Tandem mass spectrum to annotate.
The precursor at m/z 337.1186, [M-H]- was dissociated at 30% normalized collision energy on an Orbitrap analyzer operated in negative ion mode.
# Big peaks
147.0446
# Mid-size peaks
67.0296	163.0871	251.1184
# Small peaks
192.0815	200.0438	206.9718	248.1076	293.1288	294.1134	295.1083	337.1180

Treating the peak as [M-H]- leaves a neutral of 337.1186 + 1.0073 = 338.1259 Da.
Of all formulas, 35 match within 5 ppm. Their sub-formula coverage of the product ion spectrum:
C14H19ClN6O2 +0.2 ppm, 97%
C19H18N2O4 -2.3 ppm, 97%
C10H20FN6O4P -2.6 ppm, 99%
Equal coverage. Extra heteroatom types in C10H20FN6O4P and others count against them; C19H18N2O4 stands (-2.3 ppm, RDBE 12).
Top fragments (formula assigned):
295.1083 C17H15N2O3-, loss of C2H2O
293.1288 C18H17N2O2-, loss of carbon dioxide (CO2)
251.1184 C16H15N2O-, loss of C3H2O3
163.0871 C9H11N2O-, loss of C10H6O3
147.0446 C9H7O2-, loss of C10H10N2O2
Suggested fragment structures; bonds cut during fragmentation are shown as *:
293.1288 *c1ccccc1C(*)CC(=O)Nc1ccc(NC(=O)CC)cc1
163.0871 *Nc1ccc(NC(=O)CC)cc1
147.0446 *CC1OC(=O)c2ccccc21
Correct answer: c1cc(NC(=O)CC)ccc1NC(=O)CC1OC(=O)c2ccccc21 with formula C19H18N2O4
